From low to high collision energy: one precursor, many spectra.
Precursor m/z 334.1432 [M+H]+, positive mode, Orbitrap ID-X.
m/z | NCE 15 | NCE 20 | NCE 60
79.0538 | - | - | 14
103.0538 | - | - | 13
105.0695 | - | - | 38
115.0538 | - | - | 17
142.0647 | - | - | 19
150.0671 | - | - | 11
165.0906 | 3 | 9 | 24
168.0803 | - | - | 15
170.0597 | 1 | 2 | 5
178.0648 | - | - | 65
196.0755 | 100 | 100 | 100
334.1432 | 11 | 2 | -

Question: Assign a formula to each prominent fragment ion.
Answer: 196.0755 C13H10NO+, 178.0648 C13H8N+, 168.0803 C12H10N+, 165.0906 C10H13O2+, 150.0671 C9H10O2+, 142.0647 C10H8N+, 115.0538 C9H7+, 105.0695 C8H9+
Question: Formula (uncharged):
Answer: C21H19NO3
Question: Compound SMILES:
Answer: COc1ccc(C2CC(=O)Nc3ccc4ccccc4c32)c(OC)c1
